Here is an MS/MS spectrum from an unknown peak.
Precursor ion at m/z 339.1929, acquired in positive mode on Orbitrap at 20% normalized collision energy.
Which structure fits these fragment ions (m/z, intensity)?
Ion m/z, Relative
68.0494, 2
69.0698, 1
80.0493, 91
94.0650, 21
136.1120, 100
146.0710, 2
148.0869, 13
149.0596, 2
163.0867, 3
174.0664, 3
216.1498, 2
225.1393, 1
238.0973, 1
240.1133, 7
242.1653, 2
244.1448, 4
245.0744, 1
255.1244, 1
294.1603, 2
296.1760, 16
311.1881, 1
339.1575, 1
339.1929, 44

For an [M+H]+ ion, the uncharged species has mass 339.1929 - 1.0073 = 338.1856 Da.
My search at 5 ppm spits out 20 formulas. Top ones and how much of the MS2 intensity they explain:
C18H22N6O +0.3 ppm, 99%
C10H24ClFN10 -0.5 ppm, 93%
C10H26N8O3S +2.3 ppm, 90%
C15H23FN6O2 -3.0 ppm, 95%
C16H27N4O2P -4.6 ppm, 95%
The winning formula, C18H22N6O, shows a +0.3 ppm deviation and RDBE 11.
Consistent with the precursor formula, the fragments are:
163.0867 C9H11N2O+, loss of C9H12N4
136.1120 C9H14N+, loss of C9H9N5O
94.0650 C6H8N+, loss of C12H15N5O
80.0493 C5H6N+, loss of C13H17N5O
The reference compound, C(CC(C)C)(C(=O)Nc1cccc(-n2nnnc2C)c1)n1cccc1, has the formula C18H22N6O.
